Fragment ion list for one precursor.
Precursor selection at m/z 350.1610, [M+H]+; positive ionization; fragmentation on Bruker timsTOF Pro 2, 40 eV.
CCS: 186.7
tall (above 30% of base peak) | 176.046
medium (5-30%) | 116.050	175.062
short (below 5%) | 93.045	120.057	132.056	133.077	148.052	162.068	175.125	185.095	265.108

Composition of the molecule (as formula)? C19H19N5O2. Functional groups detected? amide; phenol; nitrile; benzene ring; pyridine; pyrazole. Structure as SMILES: CC(C)N(Cc1ccc(C#N)cc1)C(=O)c1cnc2c(cnn2C)c1O. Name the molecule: N-[(4-cyanophenyl)methyl]-4-hydroxy-1-methyl-N-(propan-2-yl)-1H-pyrazolo[3,4-b]pyridine-5-carboxamide.
